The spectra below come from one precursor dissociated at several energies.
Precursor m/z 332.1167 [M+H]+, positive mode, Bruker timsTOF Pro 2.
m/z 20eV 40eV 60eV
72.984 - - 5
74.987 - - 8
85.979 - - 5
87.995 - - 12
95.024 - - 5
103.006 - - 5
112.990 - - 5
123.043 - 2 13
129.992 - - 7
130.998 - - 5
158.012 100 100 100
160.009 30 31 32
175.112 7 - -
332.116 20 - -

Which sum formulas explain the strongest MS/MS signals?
158.012 C5H5ClN3O+
Molecular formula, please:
C17H18ClN3O2
What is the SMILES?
CCOc1ccc(C2=CCN(c3cn[nH]c(=O)c3Cl)CC2)cc1
